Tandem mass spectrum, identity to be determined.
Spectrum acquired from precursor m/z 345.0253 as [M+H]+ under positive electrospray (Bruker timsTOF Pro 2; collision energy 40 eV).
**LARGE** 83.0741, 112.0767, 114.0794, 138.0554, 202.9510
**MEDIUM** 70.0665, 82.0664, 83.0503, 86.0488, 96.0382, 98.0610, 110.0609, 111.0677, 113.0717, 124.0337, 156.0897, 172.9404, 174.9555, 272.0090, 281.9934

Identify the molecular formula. C13H14BrFN2O3
Q: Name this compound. 1-[2-(4-bromo-2-fluorophenoxy)acetyl]pyrrolidine-3-carboxamide
Structure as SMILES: c1(OCC(=O)N2CCC(C(N)=O)C2)ccc(Br)cc1F
